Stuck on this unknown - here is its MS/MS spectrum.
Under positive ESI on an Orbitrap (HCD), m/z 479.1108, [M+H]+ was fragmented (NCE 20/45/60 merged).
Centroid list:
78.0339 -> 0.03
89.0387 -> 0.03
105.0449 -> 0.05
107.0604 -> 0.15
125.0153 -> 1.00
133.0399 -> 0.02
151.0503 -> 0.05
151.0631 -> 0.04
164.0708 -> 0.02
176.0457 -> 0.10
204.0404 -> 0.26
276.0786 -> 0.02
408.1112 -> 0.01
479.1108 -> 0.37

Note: [M+H]+ assumed; M = 479.1108 - 1.0073 = 478.1035 Da.
Taking C24H19ClN4O5 from the 225 candidates at 5 ppm (-1.8 ppm error, RDBE 17).
Fragment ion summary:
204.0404 C9H6N3O3+, loss of C15H14ClNO2
176.0457 C8H6N3O2+, loss of C16H14ClNO3
125.0153 C7H6Cl+, loss of C17H14N4O5; chlorobenzyl
78.0339 C5H4N+, loss of C19H16ClN3O5
Annotation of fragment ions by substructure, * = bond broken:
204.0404 *C(=O)Cn1c(=O)n(*)c(=O)c2ncccc21
125.0153 *Cc1ccc(Cl)cc1
Spectrum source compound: O=C(Cn1c(=O)n(Cc2ccc(Cl)cc2)c(=O)c2ncccc21)Nc1ccc2c(c1)OCCO2, C24H19ClN4O5.
